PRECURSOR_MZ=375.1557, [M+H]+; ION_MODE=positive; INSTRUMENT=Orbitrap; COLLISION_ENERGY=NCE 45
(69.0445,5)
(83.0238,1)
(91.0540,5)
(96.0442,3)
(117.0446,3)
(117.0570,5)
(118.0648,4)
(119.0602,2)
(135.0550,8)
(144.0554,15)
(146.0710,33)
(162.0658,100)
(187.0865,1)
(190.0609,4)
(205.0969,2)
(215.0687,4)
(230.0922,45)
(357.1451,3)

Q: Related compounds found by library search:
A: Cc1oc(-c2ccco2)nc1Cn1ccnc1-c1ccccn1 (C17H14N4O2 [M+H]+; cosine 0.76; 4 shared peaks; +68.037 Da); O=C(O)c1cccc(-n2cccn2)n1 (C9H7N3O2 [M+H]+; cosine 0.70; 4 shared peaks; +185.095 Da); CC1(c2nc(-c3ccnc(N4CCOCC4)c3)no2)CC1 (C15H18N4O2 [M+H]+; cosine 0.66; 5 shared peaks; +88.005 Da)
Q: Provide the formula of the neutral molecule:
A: C20H18N6O2
Q: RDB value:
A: 15
Q: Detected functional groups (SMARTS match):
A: amide; methoxy; benzene ring; pyridine; pyrazole
Q: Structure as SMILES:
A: COc1cccc(-c2cc(NC(=O)c3cccc(-n4cccn4)n3)n(C)n2)c1
